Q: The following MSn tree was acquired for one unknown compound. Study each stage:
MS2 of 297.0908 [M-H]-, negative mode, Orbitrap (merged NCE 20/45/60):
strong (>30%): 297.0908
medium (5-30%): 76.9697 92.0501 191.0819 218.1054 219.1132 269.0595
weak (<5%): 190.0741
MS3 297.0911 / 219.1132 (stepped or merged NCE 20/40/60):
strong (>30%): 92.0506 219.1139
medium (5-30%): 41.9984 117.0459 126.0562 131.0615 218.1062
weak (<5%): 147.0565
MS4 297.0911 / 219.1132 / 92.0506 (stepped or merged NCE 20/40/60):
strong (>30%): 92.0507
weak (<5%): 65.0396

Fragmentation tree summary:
C13H17N2O4S-, minus CH2O2S gives C12H15N2O2-, minus C6H9NO2 gives C6H6N-
formula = C13H18N2O4S
smiles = CS(=O)(=O)Nc1ccc(C(=O)NCC2(O)CCC2)cc1
